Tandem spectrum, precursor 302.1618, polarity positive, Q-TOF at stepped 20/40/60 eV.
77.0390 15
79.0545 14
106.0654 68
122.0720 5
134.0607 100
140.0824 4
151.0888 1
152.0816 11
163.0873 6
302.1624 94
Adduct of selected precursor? [M+H]+
From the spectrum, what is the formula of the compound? C15H19N5O2
MS2 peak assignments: 163.0873 C9H11N2O+; 152.0816 C7H10N3O+; 134.0607 C8H8NO+; 106.0654 C7H8N+; 77.0390 C6H5+
How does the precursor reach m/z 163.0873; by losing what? C6H9N3O
Elucidated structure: Cc1ccc(C(=O)NCC2CCOC2c2ncn[nH]2)c(C)n1
